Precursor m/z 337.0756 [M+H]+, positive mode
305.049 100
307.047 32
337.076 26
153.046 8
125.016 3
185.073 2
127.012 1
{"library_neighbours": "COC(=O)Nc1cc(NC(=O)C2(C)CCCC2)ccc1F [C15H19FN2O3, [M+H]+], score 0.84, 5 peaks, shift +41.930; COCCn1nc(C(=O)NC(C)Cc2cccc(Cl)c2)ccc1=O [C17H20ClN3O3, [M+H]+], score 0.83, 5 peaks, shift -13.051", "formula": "C16H14ClFN2O3", "smiles": "c1cc(Cl)ccc1CC(=O)Nc1ccc(F)c(NC(=O)OC)c1", "instrument": "Bruker timsTOF Pro 2", "collision_energy": "20 eV", "ccs": "179.4"}
